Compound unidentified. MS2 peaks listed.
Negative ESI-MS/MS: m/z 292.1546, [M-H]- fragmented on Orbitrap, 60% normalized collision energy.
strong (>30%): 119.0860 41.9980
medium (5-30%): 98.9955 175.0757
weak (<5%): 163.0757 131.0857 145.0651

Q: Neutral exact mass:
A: 293.1627
Q: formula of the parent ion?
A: C16H22NO4-
Q: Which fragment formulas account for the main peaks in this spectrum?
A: 175.0757 C11H11O2-, 119.0860 C9H11-, 98.9955 C3HNO3-, 41.9980 CNO-
Q: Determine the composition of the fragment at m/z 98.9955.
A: C3HNO3-
Q: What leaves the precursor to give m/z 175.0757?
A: C5H11NO2
Q: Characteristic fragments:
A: 41.9980 = cyanate
Q: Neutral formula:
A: C16H23NO4
Q: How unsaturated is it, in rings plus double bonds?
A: 6
Q: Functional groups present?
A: carboxylic acid; carbamate; benzene ring
Q: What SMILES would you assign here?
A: Cc1cccc(C)c1CC(NC(=O)OC(C)(C)C)C(=O)O
